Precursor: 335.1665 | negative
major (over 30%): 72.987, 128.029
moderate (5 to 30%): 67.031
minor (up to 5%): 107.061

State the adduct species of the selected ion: [M-H]-. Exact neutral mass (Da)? 336.1732. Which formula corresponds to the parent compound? C15H24N6OS. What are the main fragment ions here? 128.029 C4H6N3S-; 107.061 C6H7N2-; 67.031 C3H3N2-. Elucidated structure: CCc1nnc(NC(=O)NC(C)c2cn(C(C)(C)C)nc2C)s1. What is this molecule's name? 1-[1-(1-tert-butyl-3-methyl-1H-pyrazol-4-yl)ethyl]-3-(5-ethyl-1,3,4-thiadiazol-2-yl)urea. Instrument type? Bruker timsTOF Pro 2. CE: 60 eV. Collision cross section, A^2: 190.6.
